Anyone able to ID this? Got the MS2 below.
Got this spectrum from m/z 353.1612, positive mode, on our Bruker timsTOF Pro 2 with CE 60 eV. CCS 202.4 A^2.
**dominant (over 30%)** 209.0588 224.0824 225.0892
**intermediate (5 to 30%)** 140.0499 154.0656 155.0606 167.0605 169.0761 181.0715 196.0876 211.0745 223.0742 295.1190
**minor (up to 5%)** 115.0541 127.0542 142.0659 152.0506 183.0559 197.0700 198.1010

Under [M+H]+, neutral M equals 353.1612 - 1.0073 = 352.1539 Da.
60 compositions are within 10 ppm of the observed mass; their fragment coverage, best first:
C19H20N4O3 +1.1 ppm, 100%
C19H20F4N2 -6.6 ppm, 96%
C17H17FN8 -6.0 ppm, 91%
C12H17FN10O2 +5.5 ppm, 78%
Most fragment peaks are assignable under C19H20N4O3, so it is kept (+1.1 ppm, RDBE 12).
Given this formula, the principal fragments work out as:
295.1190 C16H15N4O2+, loss of C3H6O
224.0824 C13H10N3O+, loss of C6H11NO2
196.0876 C12H10N3+, loss of C7H11NO3
154.0656 C11H8N+, loss of C8H13N3O3
152.0506 C11H6N+, loss of C8H15N3O3
142.0659 C10H8N+, loss of C9H13N3O3
140.0499 C10H6N+, loss of C9H15N3O3
The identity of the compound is Cn1c(=O)[nH]c2ncc(-c3cccc(C(=O)NC4CC(C)(O)C4)c3)cc21, formula C19H20N4O3.
